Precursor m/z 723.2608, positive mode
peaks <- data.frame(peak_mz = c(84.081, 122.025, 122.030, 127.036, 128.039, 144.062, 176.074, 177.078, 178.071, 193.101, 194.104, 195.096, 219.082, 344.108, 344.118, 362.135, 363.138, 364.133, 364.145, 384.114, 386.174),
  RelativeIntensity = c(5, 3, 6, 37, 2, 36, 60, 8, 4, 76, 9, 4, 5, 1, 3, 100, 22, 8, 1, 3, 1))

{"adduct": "[2M+H]+", "formula": "C15H21F2N3O3S", "precursor_ion": "C30H43F4N6O6S2+", "groups": "sulfonamide; urea; benzene ring; piperidine; aryl fluoride", "name": "1-[(2,4-difluorophenyl)methyl]-3-[1-(ethanesulfonyl)piperidin-4-yl]urea", "smiles": "N(Cc1ccc(F)cc1F)C(=O)NC1CCN(S(=O)(=O)CC)CC1", "instrument": "Bruker timsTOF Pro 2", "collision_energy": "20/40/60 eV combined", "ccs": "257.8"}
